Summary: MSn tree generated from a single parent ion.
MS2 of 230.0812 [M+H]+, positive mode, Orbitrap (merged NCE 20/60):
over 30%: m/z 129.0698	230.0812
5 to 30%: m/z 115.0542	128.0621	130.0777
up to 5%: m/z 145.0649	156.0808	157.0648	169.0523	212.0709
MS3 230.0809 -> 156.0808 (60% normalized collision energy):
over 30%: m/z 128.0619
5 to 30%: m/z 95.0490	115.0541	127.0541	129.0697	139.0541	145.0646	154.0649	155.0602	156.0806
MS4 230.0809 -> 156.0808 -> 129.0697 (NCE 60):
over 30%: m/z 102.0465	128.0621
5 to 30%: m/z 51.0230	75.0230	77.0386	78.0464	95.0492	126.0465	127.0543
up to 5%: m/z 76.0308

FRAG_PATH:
C13H12NO3+ -(C2H2O3)-> C11H10N+ -(CHN)-> C10H9+
- Formula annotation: C13H11NO3
- Canonical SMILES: Cc1[nH]c(=O)c(C(=O)O)cc1-c1ccccc1
